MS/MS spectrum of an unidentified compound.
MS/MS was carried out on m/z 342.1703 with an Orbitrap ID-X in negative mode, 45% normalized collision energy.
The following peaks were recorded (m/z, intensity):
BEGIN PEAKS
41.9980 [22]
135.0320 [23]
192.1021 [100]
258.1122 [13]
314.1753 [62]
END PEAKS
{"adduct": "[M-H]-", "formula": "C20H25NO4", "groups": "ester; imide; benzene ring", "smiles": "c1cc(N2C(=O)C3CCC(C)CC3C2=O)ccc1C(=O)OCCCC"}
